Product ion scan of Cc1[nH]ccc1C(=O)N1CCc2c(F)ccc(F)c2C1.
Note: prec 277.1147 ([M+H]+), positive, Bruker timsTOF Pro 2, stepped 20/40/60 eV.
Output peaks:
# over 30%
196.058,108.045,153.051,277.116,133.045,178.047,127.036
# 5 to 30%
151.036,158.041,148.056,101.039
# up to 5%
181.034,152.035,80.050,141.052,169.047
CCS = 159.9
